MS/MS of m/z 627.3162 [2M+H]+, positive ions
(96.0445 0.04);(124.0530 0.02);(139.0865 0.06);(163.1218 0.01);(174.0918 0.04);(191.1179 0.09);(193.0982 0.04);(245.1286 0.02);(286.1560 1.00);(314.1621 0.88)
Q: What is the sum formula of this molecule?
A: C16H19N5O2
Q: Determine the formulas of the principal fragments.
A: 314.1621 C16H20N5O2+; 191.1179 C11H15N2O+; 139.0865 C7H11N2O+
Q: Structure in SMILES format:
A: CC1CC(NC(=O)Cc2cnnn2C)C(=O)N1c1ccccc1
Q: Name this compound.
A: 2-(1-methyl-1H-1,2,3-triazol-5-yl)-N-(5-methyl-2-oxo-1-phenylpyrrolidin-3-yl)acetamide
Q: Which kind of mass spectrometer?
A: Bruker timsTOF Pro 2
Q: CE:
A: 40 eV
Q: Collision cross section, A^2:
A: 236.6
